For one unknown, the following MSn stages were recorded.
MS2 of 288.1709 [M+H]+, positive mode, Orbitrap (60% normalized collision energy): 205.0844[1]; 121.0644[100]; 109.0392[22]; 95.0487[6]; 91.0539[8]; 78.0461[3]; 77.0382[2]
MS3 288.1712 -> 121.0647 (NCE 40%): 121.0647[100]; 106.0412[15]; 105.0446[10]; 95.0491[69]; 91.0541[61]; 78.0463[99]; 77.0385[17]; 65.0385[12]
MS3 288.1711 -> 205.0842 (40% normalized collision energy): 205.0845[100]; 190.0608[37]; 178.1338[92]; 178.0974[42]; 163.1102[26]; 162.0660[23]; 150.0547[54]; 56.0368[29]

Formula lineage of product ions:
C16H22N3O2+ -(C8H13N3O)-> C8H9O+
Q: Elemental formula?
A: C16H21N3O2
Q: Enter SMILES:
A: c1(CNC(=O)c2cnn(C(C)C)c2C)ccc(OC)cc1
